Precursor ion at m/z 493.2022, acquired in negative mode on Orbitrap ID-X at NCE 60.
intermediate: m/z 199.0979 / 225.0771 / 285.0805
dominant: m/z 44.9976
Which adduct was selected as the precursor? [M+HCOO]-. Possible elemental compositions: C19H35ClF2O7 (+0.1 ppm), C24H28N6OS (-1.2 ppm), C23H32N2O5S (+1.8 ppm); 91 CHNOPSFCl formulas within 5 ppm. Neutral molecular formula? C24H28N6OS. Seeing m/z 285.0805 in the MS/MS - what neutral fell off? C11H16N2O2. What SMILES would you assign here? O=C(Cn1ccnc1-c1ccnc(N2CCSCC2)c1)N1CCN(c2ccccc2)CC1. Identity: 1-(4-PHENYLPIPERAZIN-1-YL)-2-{2-[2-(THIOMORPHOLIN-4-YL)PYRIDIN-4-YL]-1H-IMIDAZOL-1-YL}ETHAN-1-ONE.
